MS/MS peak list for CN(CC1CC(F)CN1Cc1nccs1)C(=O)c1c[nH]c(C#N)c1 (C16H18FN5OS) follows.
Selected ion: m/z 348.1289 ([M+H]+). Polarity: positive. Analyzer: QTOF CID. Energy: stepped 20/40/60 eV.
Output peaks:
94.0656	38 <C6H8N+>
96.0812	11 <C6H10N+>
98.0064	34 <C4H4NS+>
102.0720	10 <C5H9FN+>
114.0719	37 <C6H9FN+>
119.0246	47 <C6H3N2O+>
179.0638	8 <C9H11N2S+>
199.0706	42 <C9H12FN2S+>
220.0883	18 <C11H11FN3O+>
230.1128	8 <C10H17FN3S+>
263.1306	35 <C13H16FN4O+>
348.1296	100 <C16H19FN5OS+>
Collision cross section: 181.0
